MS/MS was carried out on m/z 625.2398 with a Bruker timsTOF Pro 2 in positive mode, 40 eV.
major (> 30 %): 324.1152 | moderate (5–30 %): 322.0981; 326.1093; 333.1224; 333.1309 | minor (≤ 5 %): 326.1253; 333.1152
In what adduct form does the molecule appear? [2M+Na]+. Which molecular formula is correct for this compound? C16H19N3OS.
